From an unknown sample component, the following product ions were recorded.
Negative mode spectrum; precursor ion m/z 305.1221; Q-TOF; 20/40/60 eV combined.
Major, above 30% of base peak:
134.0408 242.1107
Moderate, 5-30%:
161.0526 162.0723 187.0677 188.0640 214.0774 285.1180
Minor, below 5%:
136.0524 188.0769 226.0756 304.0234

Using [M-H]-, the arithmetic 305.1221 + 1.0073 gives 306.1294 Da for M.
Accurate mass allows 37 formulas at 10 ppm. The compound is C15H16F2N4O (+0.5 ppm, 9 rings plus double bonds).
Major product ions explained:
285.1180 C15H14FN4O-, loss of hydrogen fluoride (FH)
214.0774 C12H9FN3-, loss of C3H6FNO
187.0677 C11H8FN2-, loss of C4H7FN2O
161.0526 C9H6FN2-, loss of C6H9FN2O
136.0524 C6H6N3O-, loss of C9H9F2N
Which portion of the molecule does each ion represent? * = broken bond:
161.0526 *c1ccnn1-c1ccc(F)cc1
Matched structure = (2S,4R)-4-fluoro-1-{[1-(4-fluorophenyl)-1H-pyrazol-5-yl]methyl}pyrrolidine-2-carboxamide, C15H16F2N4O, NC(=O)C1CC(F)CN1Cc1ccnn1-c1ccc(F)cc1
